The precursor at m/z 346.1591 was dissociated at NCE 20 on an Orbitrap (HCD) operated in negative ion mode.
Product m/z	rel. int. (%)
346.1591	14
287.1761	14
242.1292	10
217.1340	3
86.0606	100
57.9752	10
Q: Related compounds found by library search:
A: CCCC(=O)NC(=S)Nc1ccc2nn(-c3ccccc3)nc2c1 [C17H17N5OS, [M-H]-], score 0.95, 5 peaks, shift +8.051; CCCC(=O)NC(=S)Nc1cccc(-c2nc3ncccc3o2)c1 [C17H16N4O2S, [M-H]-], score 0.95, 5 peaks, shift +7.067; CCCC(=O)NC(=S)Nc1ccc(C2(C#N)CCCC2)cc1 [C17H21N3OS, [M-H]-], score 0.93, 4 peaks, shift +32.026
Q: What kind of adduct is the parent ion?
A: [M-H]-
Q: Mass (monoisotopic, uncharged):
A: 347.1667
Q: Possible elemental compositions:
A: C17H27ClFNO3 (+0.1 ppm), C15H29ClF3NS (+0.7 ppm), C18H25N3O2S (-1.1 ppm), C26H21N (-2.9 ppm); 25 CHNOPSFCl formulas within 5 ppm
Q: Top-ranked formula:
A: C18H25N3O2S
Q: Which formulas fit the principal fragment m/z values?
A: 86.0606 C4H8NO-; 57.9752 CNS-
Q: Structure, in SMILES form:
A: CC(C)C(=O)NC(=S)Nc1ccc(C(=O)N2CCCCCC2)cc1
